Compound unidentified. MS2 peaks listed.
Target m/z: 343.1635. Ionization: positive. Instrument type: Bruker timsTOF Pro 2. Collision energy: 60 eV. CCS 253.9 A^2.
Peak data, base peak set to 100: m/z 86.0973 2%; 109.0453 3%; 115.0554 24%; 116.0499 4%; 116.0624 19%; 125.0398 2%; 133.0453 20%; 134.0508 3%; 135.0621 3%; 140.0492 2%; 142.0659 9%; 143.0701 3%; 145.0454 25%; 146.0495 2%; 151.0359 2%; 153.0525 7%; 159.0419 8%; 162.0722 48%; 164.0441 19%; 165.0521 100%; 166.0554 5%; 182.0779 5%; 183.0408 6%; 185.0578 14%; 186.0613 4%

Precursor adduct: [M+H]+. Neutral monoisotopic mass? 342.1555. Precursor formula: C17H22F3N2O2+. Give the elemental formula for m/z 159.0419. C8H6F3+. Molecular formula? C17H21F3N2O2. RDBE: 7. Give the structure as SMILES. CCC(C)C(=O)NCC(=O)NC1CC1c1ccccc1C(F)(F)F. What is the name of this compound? 2-methyl-N-[({2-[2-(trifluoromethyl)phenyl]cyclopropyl}carbamoyl)methyl]butanamide.
